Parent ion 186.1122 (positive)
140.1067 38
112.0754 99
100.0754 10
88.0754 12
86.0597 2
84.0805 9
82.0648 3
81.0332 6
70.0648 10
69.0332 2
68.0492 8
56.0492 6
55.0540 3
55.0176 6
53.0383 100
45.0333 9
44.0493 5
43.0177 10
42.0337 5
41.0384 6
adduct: [M+H]+
neutral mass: 185.1052
candidate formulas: C9H15NO3 (-1.5 ppm)
formula: C9H15NO3
smiles: O=C(O)C1(N2CCOCC2)CCC1
instrument: Orbitrap ID-X
collision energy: 60% (normalized)
